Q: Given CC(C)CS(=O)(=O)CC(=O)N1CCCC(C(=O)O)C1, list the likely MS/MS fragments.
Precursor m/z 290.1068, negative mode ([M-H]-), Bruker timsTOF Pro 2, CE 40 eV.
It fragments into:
mass;Abundance
78.9854;7.0
103.9569;43.5
128.0721;100.0
161.0274;87.4
Collision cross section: 164.2
